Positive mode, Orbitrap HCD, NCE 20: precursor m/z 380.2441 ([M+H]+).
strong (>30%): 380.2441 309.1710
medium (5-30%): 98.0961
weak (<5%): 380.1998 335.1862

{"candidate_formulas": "C22H37NS2 (+0.2 ppm), C18H34FNO6 (-0.5 ppm), C14H33N7O3S (+0.7 ppm), C22H29N5O (-1.0 ppm), C21H33NO5 (+2.5 ppm); 12 CHNOPSFCl formulas within 5 ppm", "formula": "C22H29N5O", "smiles": "CCCCOc1ccc(-c2cc3c(N4CCN(CC)CC4)nccn3n2)cc1", "name": "1-[2-(4-BUTOXYPHENYL)PYRAZOLO[1,5-A]PYRAZIN-4-YL]-4-ETHYLPIPERAZINE"}
